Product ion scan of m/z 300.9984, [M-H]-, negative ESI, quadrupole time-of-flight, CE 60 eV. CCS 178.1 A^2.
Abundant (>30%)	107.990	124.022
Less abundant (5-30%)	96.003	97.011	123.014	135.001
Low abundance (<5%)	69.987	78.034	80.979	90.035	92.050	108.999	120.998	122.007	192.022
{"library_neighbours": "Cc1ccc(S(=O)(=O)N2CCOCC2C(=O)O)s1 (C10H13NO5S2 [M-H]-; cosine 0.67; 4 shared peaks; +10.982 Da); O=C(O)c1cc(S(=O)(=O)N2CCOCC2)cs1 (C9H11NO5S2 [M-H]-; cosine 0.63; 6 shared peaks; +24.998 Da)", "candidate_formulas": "C10H11ClN4OS2 (-2.0 ppm), C7H12ClN2O7P (-4.6 ppm), C13H4F2N4OS (-5.7 ppm), C10H10N2O5S2 (+8.5 ppm); 77 CHNOPSFCl formulas within 10 ppm", "formula": "C10H11ClN4OS2", "fragments": "124.022 C6H6NS-, 107.990 C5H2NS-, 96.003 C5H4S-", "smiles": "Cc1nnc(NC(=O)N(C)Cc2ccc(Cl)s2)s1"}
